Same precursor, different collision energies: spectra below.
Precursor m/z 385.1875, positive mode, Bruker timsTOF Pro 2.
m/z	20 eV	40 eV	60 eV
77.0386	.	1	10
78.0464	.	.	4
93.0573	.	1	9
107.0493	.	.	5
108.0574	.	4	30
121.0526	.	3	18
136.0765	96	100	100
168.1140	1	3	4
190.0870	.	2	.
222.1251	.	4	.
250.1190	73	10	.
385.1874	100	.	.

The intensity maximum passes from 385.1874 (C20H25N4O4+) at low energy to 136.0765 (C8H10NO+) at high energy.
Ionization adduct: [M+H]+
Fragment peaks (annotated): 250.1190 C12H16N3O3+; 136.0765 C8H10NO+; 108.0574 C5H6N3+
Anyone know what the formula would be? C20H24N4O4
Any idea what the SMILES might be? COc1cccc(N2CC(C(=O)N3CCC(c4nc(C)no4)CC3)CC2=O)c1
